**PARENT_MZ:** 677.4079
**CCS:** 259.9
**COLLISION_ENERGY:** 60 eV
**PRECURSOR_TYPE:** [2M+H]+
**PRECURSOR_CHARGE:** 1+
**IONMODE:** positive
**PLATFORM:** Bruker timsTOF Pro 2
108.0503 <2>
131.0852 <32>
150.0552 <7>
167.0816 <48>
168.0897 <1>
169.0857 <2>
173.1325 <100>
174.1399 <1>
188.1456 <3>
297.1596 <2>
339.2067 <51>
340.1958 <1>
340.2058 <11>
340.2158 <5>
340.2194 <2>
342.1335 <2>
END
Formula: C21H26N2O2
Rdbe: 10
Groups: amide, benzene ring, pyridine
Smiles: CC(C)c1ccc2c(c1)C(NC(=O)CCc1ccc(=O)[nH]c1)CCC2
